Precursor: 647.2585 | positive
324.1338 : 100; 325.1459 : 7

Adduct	[2M+H]+
Formula	C18H17N3O3
Fragments	324.1338 C18H18N3O3+
Instrument	Bruker timsTOF Pro 2
Collision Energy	20 eV
